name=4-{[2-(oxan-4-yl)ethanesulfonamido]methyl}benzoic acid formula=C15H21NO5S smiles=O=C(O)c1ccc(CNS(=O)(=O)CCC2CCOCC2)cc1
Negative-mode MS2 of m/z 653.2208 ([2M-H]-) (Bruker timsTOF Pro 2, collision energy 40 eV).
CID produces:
ABUNDANT [30-100%]: m/z 326.1071 [C15H20NO5S-]
LESS ABUNDANT [5-30%]: m/z 192.0698 [C7H14NO3S-],282.1170 [C14H20NO3S-]
LOW ABUNDANCE [0-5%]: m/z 170.0267 [C7H8NO2S-],177.0602 [C7H13O3S-]
Ion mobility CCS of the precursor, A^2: 257.2
